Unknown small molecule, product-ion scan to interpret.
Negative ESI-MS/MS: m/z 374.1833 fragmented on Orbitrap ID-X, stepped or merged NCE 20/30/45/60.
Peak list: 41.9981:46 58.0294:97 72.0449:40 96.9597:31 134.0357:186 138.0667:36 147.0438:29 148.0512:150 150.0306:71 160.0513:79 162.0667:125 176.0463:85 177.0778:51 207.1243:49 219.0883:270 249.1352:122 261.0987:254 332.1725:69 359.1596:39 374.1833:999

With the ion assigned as [M-H]-, the free molecule has mass 374.1833 + 1.0073 = 375.1906.
Formula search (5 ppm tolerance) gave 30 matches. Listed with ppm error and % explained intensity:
C18H25N5O4 -0.2 ppm, 98%
C16H27F2N5OS +0.4 ppm, 75%
C13H26ClN9O2 +2.1 ppm, 75%
C12H26N9O3P +2.5 ppm, 84%
C15H26FN5O5 -3.3 ppm, 61%
Record: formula C18H25N5O4; mass accuracy -0.2 ppm; RDBE 9; chosen by fragment support.
Key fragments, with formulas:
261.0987 C12H13N4O3-, loss of C6H11NO
249.1352 C12H17N4O2-, loss of C6H7NO2
219.0883 C10H11N4O2-, loss of C8H13NO2
162.0667 C8H8N3O-, loss of C10H16N2O3
148.0512 C7H6N3O-, loss of C11H18N2O3
134.0357 C6H4N3O-, loss of C12H20N2O3
58.0294 C2H4NO-, loss of C16H20N4O3
Annotated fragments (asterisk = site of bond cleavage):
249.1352 *Nc1ccc(OC)nc1N1CCN(C(C)=O)CC1
These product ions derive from COc1ccc(NC(=O)C2CCNC(=O)C2)c(N2CCN(C(C)=O)CC2)n1, molecular formula C18H25N5O4.
